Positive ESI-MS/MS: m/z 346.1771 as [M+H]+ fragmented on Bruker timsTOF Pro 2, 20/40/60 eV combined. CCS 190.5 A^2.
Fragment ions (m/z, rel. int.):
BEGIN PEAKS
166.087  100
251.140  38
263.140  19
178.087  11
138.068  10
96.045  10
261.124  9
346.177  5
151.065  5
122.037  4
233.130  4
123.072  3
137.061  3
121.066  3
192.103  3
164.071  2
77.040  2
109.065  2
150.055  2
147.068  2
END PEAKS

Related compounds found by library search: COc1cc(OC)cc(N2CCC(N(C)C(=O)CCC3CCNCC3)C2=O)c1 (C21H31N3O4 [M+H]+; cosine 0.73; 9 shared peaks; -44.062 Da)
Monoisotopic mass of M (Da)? 345.1689
Formula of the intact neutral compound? C18H23N3O4
Compound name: 1-(3,5-dimethoxyphenyl)-3-{methyl[(5-methyl-1,2-oxazol-4-yl)methyl]amino}pyrrolidin-2-one
In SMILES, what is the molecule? COc1cc(OC)cc(N2CCC(N(C)Cc3cnoc3C)C2=O)c1
